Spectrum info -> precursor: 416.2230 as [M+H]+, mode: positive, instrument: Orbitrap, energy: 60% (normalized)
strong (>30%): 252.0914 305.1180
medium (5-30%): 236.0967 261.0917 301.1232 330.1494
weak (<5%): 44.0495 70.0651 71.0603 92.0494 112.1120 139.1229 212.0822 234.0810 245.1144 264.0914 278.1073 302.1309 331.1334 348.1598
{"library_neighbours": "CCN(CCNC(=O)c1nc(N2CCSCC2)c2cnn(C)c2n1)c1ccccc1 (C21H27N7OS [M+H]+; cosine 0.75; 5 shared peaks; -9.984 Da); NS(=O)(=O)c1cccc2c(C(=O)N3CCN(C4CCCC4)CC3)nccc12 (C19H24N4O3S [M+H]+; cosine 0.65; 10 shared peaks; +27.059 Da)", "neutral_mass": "415.2154", "formula": "C20H29N7OS", "fragments": "330.1494 C15H20N7S+; 305.1180 C13H17N6OS+; 261.0917 C11H13N6S+", "groups": "amide; tertiary amine; thioether; piperazine; pyrazole; pyrimidine", "name": "4-[6-(4-CYCLOPENTYLPIPERAZINE-1-CARBONYL)-2-METHYL-2H-PYRAZOLO[3,4-D]PYRIMIDIN-4-YL]THIOMORPHOLINE", "smiles": "N1(C2CCCC2)CCN(C(=O)c2nc(N3CCSCC3)c3cn(C)nc3n2)CC1"}
